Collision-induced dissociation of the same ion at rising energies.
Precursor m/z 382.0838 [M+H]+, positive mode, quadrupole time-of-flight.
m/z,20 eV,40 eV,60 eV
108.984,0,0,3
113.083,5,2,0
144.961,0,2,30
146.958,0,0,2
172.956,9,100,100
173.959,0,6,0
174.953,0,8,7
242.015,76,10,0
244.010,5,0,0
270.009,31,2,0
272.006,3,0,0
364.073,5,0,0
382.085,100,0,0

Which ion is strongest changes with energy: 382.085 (C16H18Cl2N5O2+) at the low end, 172.956 (C7H3Cl2O+) at the high end.
From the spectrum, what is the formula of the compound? C16H17Cl2N5O2
Which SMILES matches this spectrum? Cn1cnnc1CNC(=O)C1CCCN1C(=O)c1cc(Cl)ccc1Cl
Compound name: 1-(2,5-dichlorobenzoyl)-N-[(4-methyl-4H-1,2,4-triazol-3-yl)methyl]pyrrolidine-2-carboxamide
